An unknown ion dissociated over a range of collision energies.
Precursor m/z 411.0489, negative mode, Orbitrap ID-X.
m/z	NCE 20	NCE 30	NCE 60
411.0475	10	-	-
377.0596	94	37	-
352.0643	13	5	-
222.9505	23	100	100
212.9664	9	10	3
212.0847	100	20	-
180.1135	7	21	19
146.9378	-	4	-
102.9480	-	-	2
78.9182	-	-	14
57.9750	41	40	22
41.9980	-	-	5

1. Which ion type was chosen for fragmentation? [M-H]-
2. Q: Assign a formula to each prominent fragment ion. 212.0847 C9H14N3OS-, 78.9182 Br-, 57.9750 CNS-
3. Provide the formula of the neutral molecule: C16H21BrN4O2S
4. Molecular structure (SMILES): O=C(CCN1CCCCC1)NNC(=S)NC(=O)c1ccc(Br)cc1
